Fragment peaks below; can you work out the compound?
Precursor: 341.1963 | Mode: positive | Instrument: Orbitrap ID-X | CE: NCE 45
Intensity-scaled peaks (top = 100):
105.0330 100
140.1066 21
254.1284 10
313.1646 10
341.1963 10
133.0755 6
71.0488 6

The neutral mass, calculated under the [M+H]+ assumption, is 341.1963 - 1.0073 = 340.1890 Da.
Searched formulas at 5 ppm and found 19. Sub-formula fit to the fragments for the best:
C14H25ClN8 -0.1 ppm, 82%
C18H28O6 +1.3 ppm, 75%
C12H21FN10O +1.9 ppm, 100%
C19H24N4O2 -2.7 ppm, 100%
Result: C19H24N4O2 (-2.7 ppm, RDBE 10). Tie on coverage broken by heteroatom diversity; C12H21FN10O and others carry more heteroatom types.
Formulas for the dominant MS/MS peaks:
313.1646 C17H21N4O2+, loss of ethylene (C2H4)
254.1284 C15H16N3O+, loss of C4H9NO
140.1066 C8H14NO+, loss of C11H11N3O
133.0755 C8H9N2+, loss of C11H16N2O2
105.0330 C7H5O+, loss of C12H20N4O; benzoyl
Matched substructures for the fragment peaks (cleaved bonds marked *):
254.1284 *CCCC(C*)c1[nH]ncc1NC(=O)c1ccccc1
140.1066 *CCCN(C*)C1CCOC1
105.0330 *C(=O)c1ccccc1
Hence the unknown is O=C(Nc1cn[nH]c1C1CCCN(C2CCOC2)C1)c1ccccc1, corresponding to C19H24N4O2.
